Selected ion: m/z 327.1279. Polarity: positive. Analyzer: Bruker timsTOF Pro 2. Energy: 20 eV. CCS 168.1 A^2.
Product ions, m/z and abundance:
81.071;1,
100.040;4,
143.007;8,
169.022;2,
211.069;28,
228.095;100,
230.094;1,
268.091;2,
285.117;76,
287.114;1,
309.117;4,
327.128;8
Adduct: [M+H]+
Formula: C16H20ClFN2O2
Smiles: CC(=O)NCC(=O)NCC1(c2cccc(Cl)c2F)CCCC1
Name: N-{[1-(3-chloro-2-fluorophenyl)cyclopentyl]methyl}-2-acetamidoacetamide
